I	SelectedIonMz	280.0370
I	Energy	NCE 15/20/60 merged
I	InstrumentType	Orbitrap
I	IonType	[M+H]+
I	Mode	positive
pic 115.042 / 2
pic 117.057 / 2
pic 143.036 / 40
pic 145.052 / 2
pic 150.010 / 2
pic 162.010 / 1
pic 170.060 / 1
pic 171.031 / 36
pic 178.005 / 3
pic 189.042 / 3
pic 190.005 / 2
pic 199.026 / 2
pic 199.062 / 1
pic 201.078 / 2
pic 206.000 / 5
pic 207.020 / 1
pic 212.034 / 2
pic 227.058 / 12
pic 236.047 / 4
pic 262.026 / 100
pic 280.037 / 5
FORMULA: C13H10ClNO4
FRAGMENTS: 262.026 C13H9ClNO3+, 236.047 C12H11ClNO2+, 227.058 C13H9NO3+, 206.000 C10H5ClNO2+, 171.031 C10H5NO2+
NEUTRAL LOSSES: H2O (water) to 262.026, CO2 (carbon dioxide) to 236.047
SMILES: O=C(O)c1c[nH]cc1-c1cc(Cl)c2c(c1)OCCO2
